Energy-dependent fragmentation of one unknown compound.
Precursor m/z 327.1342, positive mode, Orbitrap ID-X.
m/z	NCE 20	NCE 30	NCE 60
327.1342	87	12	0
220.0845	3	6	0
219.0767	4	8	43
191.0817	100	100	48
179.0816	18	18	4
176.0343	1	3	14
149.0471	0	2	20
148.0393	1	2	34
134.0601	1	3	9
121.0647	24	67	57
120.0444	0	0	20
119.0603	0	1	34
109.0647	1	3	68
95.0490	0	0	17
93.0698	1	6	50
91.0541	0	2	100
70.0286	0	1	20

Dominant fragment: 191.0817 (C10H11N2O2+) at low energy, 91.0541 (C7H7+) at high energy.
ADDUCT: [M+H]+
FRAGMENTS: 219.0767 C11H11N2O3+, 191.0817 C10H11N2O2+, 179.0816 C9H11N2O2+, 176.0343 C9H6NO3+, 149.0471 C8H7NO2+, 148.0393 C8H6NO2+, 121.0647 C8H9O+, 120.0444 C7H6NO+
FORMULA: C18H18N2O4
SMILES: c1c(NC(=O)COc2cccc(C)c2)ccc2c1C(=O)NCCO2
